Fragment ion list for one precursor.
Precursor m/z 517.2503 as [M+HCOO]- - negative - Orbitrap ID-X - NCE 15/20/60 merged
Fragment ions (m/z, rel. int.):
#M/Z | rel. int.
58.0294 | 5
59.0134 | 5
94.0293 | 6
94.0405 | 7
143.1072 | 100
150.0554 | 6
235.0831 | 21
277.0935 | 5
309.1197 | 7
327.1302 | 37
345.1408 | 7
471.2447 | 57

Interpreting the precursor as [M+HCOO]- gives M = 517.2503 - 44.9982, i.e. 472.2521 Da.
Q: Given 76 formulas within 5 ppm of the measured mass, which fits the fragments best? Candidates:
C22H37FN4O4S +0.3 ppm, 97%
C18H36N10OS2 +1.3 ppm, 100%
C21H44O7S2 -1.6 ppm, 91%
C23H30F2N8O +2.2 ppm, 100%
C21H36N4O8 -2.6 ppm, 98%
Rather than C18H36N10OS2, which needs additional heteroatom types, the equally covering C21H36N4O8 is selected (-2.6 ppm, RDBE 6).
Identify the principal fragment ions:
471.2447 C21H35N4O8-, loss of formic acid from the adduct (CH2O2)
345.1408 C13H21N4O7-, loss of C9H16O3
235.0831 C10H11N4O3-, loss of C12H26O7
150.0554 C8H8NO2-, loss of C14H29N3O8
143.1072 C8H15O2-, loss of C14H22N4O8; fatty acyl carboxylate 8:0
94.0405 C4H4N3-, loss of C18H33NO10
59.0134 C2H3O2-, loss of C20H34N4O8; acetate or sugar cross-ring ion
58.0294 C2H4NO-, loss of C20H33N3O9
Proposed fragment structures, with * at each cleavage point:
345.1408 *OCC(O)C(OC)C1OC(C(=O)O)=CC(N=C(N)N)C1NC(C)=O
143.1072 *OC(=O)CCCCCCC
58.0294 *NC(C)=O
These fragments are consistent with Laninamivir octanoate, C21H36N4O8 (CCCCCCCC(=O)OCC(O)C(OC)C1OC(C(=O)O)=CC(N=C(N)N)C1NC(C)=O).
